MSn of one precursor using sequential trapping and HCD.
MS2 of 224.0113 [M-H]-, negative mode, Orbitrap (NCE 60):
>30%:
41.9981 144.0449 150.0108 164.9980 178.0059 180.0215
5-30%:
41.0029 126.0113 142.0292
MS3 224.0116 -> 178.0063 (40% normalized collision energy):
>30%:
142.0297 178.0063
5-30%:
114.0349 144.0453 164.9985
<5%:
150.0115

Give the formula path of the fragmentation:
C10H7ClNO3- -(CH2O2)-> C9H5ClNO-
formula: C10H8ClNO3
smiles: C(C(=O)O)C1C(=O)Nc2ccc(Cl)cc21
